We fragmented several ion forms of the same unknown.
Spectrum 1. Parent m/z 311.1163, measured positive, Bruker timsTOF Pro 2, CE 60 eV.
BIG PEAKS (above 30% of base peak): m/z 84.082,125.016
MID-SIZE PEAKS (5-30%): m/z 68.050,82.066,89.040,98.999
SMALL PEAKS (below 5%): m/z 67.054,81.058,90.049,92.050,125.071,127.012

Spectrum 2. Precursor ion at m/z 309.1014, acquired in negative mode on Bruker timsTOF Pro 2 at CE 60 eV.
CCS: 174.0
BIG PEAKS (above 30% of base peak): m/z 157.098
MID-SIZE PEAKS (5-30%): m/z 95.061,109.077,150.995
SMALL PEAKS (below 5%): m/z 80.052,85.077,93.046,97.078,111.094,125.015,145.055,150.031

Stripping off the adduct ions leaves 310.1090 from 311.1163 as [M+H]+; 310.1087 from 309.1014 as [M-H]-.
What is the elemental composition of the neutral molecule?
C15H19ClN2O3
For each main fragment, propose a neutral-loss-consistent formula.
from the [M-H]- precursor, 157.098 C7H13N2O2-; 150.995 C8H4ClO-; 109.077 C6H9N2-; 95.061 C5H7N2-; 80.052 C5H6N-
Putative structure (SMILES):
CC1(NCC(=O)O)CCN(C(=O)Cc2cccc(Cl)c2)C1
